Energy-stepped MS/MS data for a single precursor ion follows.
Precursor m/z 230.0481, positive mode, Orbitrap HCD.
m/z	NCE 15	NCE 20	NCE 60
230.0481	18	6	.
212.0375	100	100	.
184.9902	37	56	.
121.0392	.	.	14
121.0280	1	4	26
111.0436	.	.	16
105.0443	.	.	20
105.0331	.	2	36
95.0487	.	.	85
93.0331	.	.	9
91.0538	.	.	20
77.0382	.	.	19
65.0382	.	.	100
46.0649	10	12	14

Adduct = [M+H]+
Fragments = 212.0375 C9H10NO3S+; 184.9902 C7H5O4S+; 121.0280 C7H5O2+; 105.0331 C7H5O+; 95.0487 C6H7O+; 77.0382 C6H5+; 46.0649 C2H8N+
Formula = C9H11NO4S
Smiles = CN(C)S(=O)(=O)c1ccccc1C(=O)O
Name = 2-(dimethylsulfamoyl)benzoic acid
